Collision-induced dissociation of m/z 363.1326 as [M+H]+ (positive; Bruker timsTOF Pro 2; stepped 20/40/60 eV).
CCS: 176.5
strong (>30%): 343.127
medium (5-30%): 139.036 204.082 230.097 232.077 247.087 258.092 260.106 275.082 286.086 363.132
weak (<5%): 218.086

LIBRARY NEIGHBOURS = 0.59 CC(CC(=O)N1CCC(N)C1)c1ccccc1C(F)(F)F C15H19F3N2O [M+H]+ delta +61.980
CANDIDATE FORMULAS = C12H28FN2O3PS2 (-2.7 ppm), C14H23N2O7P (+2.9 ppm), C19H17F3N2O2 (+3.1 ppm), C14H26ClF2O4P (+7.7 ppm), C13H22ClF3N2O4 (+9.1 ppm); 106 CHNOPSFCl formulas within 10 ppm
FORMULA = C19H17F3N2O2
SMILES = N1(C(=O)Cc2ccccc2C(F)(F)F)CCCc2c(C(N)=O)cccc21
NAME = 1-{2-[2-(trifluoromethyl)phenyl]acetyl}-1,2,3,4-tetrahydroquinoline-5-carboxamide
